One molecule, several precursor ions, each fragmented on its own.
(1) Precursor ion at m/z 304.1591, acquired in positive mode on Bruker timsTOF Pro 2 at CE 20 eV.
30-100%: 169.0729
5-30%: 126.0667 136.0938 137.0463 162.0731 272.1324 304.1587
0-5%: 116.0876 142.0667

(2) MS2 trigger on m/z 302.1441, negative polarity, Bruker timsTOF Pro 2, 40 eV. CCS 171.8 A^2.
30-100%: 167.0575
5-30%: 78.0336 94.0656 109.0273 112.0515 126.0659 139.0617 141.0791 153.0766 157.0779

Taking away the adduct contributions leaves 303.1518 from 304.1591 as [M+H]+; 303.1514 from 302.1441 as [M-H]-.
Which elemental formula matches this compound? C12H19F2N5O2
Write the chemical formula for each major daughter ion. from the [M+H]+ precursor, 272.1324 C11H16F2N5O+, 169.0729 C6H9N4O2+, 162.0731 C7H10F2NO+, 136.0938 C6H12F2N+, 126.0667 C5H8N3O+
Give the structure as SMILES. COCc1nnc(CNC(=O)N2CCC(F)(F)C(C)C2)[nH]1
